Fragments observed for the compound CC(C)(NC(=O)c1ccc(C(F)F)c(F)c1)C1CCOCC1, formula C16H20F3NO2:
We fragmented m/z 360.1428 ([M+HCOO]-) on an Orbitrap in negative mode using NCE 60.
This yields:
strong (>30%): 145.0265 [C7H4F3-] 143.0309 44.9977 125.0203 [C7H3F2-]
medium (5-30%): 105.0142 [C7H2F-]
weak (<5%): 189.0163 41.9981 [CNO-]
